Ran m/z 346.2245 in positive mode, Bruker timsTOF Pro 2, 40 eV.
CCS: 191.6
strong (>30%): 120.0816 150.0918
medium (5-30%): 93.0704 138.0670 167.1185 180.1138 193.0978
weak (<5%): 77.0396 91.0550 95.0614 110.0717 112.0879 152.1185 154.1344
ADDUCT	[M+H]+
FORMULA	C18H27N5O2
SMILES	COc1c(C)cnc(CNC(=O)Nc2c(C)nn(C(C)C)c2C)c1C
